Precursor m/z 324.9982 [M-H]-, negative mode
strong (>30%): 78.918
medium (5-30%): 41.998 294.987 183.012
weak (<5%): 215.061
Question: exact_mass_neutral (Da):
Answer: 326.0055
Question: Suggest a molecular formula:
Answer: C16H11BrN2O
Question: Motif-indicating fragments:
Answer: 78.918 = bromide; 41.998 = cyanate
Question: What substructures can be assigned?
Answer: lactam, benzene ring, indole, aryl bromide
Question: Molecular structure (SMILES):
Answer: O=C1Cc2c([nH]c3ccc(Br)cc23)-c2ccccc2N1
Question: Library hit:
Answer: kenpaullone
Question: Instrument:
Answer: Orbitrap ID-X
Question: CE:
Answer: NCE 60
